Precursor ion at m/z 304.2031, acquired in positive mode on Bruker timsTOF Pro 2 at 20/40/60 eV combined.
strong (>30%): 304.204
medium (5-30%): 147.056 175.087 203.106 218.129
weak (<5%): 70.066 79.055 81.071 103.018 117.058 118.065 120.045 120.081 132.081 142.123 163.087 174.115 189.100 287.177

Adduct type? [M+H]+. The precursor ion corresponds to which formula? C17H26N3O2+. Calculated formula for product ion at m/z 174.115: C11H14N2+. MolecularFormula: C17H25N3O2. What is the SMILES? NC(=O)c1ccc(N2CCN(CCC3CCCO3)CC2)cc1.
